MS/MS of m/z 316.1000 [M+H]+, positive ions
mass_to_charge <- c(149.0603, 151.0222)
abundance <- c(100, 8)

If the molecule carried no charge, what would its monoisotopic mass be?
315.0929
Chemical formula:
C17H17NO3S
Any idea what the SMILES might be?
CSc1ccccc1C(=O)NCc1ccc2c(c1)OCCO2
Which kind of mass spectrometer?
Bruker timsTOF Pro 2
Energy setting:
20 eV
Collision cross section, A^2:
174.8
